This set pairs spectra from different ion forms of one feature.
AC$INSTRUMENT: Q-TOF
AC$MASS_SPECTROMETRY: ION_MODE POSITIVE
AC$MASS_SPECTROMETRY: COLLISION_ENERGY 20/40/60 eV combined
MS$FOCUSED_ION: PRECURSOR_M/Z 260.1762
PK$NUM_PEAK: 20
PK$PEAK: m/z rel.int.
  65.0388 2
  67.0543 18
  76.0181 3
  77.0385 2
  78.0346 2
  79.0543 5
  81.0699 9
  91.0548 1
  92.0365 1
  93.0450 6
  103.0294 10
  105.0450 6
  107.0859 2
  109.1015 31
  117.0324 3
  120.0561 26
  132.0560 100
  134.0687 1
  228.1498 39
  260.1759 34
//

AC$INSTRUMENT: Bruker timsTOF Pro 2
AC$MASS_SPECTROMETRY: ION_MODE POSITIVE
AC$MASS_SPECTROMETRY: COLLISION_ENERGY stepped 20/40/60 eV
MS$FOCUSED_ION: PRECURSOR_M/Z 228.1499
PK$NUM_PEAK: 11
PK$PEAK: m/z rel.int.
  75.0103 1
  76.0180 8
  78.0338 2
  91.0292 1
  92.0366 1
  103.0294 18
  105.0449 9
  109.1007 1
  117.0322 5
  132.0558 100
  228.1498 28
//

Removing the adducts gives 259.1689 from 260.1762 as [M+H]+; 259.1688 from 228.1499 as [M+H-CH3OH]+.
Neutral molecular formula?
C15H21N3O
Fragmentation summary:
from the [M+H-CH3OH]+ precursor, 132.0558 C7H6N3+, 117.0322 C6H3N3+, 105.0449 C6H5N2+, 103.0294 C6H3N2+, 76.0180 C5H2N+
SMILES:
COCCC1(CNc2ccc(C#N)nc2)CCCC1
Name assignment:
5-({[1-(2-methoxyethyl)cyclopentyl]methyl}amino)pyridine-2-carbonitrile
